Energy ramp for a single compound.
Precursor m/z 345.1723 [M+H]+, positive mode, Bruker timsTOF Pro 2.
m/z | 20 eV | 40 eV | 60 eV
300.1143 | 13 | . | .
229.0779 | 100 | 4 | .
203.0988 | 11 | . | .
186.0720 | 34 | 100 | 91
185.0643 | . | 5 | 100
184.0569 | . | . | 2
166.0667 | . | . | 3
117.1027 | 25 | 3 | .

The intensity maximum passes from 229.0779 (C13H10FN2O+) at low energy to 185.0643 (C12H8FN+) at high energy.
{"fragments": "300.1143 C16H15FN3O2+, 229.0779 C13H10FN2O+, 203.0988 C12H12FN2+, 186.0720 C12H9FN+, 185.0643 C12H8FN+, 117.1027 C5H13N2O+", "formula": "C18H21FN4O2", "smiles": "CC(NC(=O)NC(c1cccc(F)c1)c1ccccn1)C(=O)N(C)C"}
